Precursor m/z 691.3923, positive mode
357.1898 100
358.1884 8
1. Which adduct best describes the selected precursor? [2M+Na]+
2. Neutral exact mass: 334.2005
3. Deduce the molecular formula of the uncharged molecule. C17H26N4O3
4. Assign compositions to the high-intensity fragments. 357.1898 C17H26N4NaO3+
5. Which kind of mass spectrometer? Bruker timsTOF Pro 2
6. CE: 40 eV
7. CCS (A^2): 245.9
